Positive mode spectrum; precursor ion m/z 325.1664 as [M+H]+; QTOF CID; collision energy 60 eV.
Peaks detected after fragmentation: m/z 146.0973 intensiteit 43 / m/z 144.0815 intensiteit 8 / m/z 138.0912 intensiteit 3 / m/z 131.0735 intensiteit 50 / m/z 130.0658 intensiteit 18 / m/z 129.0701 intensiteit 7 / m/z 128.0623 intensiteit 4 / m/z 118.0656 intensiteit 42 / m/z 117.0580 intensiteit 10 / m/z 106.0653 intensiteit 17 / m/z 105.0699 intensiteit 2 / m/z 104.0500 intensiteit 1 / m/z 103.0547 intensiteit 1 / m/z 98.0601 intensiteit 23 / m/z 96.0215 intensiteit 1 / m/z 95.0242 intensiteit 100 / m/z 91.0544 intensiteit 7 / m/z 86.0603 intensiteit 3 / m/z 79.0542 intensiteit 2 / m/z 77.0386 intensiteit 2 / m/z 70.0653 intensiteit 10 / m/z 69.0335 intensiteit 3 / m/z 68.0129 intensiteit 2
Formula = C18H20N4O2
Smiles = O=C1CCCN1CCC1CN(C(=O)c2cn[nH]c2)c2ccccc21
